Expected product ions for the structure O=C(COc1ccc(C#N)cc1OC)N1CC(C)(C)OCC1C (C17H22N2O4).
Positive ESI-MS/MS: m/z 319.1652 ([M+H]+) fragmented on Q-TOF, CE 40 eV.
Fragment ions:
71.0737:109 72.0816:417 98.0610:153 98.0973:238 112.1128:127 113.0842:171 114.0921:609 130.1232:103 146.0243:167 147.0320:999 156.1024:211 162.0558:260
